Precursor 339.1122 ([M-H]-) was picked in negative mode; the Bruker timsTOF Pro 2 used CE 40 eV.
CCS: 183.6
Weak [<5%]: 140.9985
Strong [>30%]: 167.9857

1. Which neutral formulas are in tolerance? C15H13FN8O (-0.5 ppm), C16H21ClN2O4 (+1.4 ppm), C13H18FN6O2P (-5.3 ppm), C13H20F3N2O3P (+9.2 ppm); 71 CHNOPSFCl formulas within 10 ppm
2. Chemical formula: C16H21ClN2O4
3. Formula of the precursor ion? C16H20ClN2O4-
4. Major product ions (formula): 167.9857 C7H3ClNO2-
5. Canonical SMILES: COc1ccc(NC(=O)CN2CCOC3COCCC32)cc1Cl
